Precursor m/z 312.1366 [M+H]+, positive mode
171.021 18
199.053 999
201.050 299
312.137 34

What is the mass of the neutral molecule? 311.1288. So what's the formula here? C16H22ClNO3. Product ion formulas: 199.053 C10H12ClO2+. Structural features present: alcohol; methoxy; tertiary amine; benzene ring; piperidine; pyrrolidine; aryl chloride. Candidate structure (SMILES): CCOc1cc(CN2CC3C(CO)C3C2)cc(Cl)c1OC. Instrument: Bruker timsTOF Pro 2. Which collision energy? 20 eV. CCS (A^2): 179.2.
